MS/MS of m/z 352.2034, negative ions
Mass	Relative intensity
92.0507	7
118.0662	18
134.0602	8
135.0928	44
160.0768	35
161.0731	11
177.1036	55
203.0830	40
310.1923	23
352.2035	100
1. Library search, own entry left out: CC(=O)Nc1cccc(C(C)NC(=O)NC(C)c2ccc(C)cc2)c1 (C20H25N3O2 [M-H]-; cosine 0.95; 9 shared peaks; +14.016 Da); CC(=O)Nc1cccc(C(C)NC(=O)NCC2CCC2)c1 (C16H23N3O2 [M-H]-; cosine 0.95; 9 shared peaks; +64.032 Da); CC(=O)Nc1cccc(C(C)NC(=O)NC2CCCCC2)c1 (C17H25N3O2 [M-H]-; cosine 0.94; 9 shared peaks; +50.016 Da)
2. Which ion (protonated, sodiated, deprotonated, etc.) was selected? [M-H]-
3. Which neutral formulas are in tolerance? C13H29ClFN7O (+0.2 ppm), C21H27N3O2 (+1.0 ppm), C14H32N3O5P (+7.7 ppm); 31 CHNOPSFCl formulas within 10 ppm
4. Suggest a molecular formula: C21H27N3O2
5. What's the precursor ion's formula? C21H26N3O2-
6. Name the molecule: N-{3-[1-({[1-(2,5-dimethylphenyl)ethyl]carbamoyl}amino)ethyl]phenyl}acetamide
7. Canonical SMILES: CC(=O)Nc1cccc(C(C)NC(=O)NC(C)c2cc(C)ccc2C)c1
8. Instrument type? Bruker timsTOF Pro 2
9. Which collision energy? stepped 20/40/60 eV
10. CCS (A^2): 187.4
